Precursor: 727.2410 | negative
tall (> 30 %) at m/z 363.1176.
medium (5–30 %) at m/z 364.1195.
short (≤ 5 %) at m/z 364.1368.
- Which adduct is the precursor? [2M-H]-
- Candidate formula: C21H20N2O2S
- MS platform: Bruker timsTOF Pro 2
- CE: 20 eV
- CCS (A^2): 264.0
